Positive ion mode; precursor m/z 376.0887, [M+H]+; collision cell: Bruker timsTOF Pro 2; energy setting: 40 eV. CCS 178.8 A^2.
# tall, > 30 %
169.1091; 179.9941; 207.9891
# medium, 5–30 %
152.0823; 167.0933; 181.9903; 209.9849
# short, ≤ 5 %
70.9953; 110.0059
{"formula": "C16H17N5O2S2", "smiles": "O=C(Cc1csc(-c2cccs2)n1)N1CCC(c2nc(=O)[nH][nH]2)CC1", "name": "5-(1-{2-[2-(thiophen-2-yl)-1,3-thiazol-4-yl]acetyl}piperidin-4-yl)-2,3-dihydro-1H-1,2,4-triazol-3-one"}
